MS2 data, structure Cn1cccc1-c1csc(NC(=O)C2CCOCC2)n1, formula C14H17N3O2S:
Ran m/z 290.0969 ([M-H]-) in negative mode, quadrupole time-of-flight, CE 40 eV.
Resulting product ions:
(153.0674; 1.00)
(177.0375; 0.14)
(178.0451; 0.09)
(290.0978; 0.06)
